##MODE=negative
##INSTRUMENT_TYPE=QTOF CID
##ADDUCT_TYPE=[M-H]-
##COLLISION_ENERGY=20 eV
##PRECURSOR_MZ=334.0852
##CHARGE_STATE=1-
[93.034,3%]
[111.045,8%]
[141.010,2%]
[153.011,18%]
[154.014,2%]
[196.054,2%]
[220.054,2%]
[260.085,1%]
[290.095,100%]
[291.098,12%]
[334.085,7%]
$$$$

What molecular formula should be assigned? C17H18ClNO4. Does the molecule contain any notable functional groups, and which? carboxylic acid, tertiary amine, benzene ring, morpholine, furan, aryl chloride. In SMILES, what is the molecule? CC(c1ccc(C(=O)O)o1)N1CCOC(c2ccc(Cl)cc2)C1.
